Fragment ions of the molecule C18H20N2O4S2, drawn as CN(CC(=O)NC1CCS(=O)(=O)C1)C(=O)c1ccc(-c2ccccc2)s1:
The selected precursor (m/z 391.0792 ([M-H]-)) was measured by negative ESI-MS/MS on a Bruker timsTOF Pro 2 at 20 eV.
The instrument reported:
strong: 113.036 [C4H5N2O2-] 231.045 [C8H11N2O4S-]. medium: 159.028 [C10H7S-] 391.081 [C18H19N2O4S2-]. weak: 98.012.
CCS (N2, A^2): 197.8
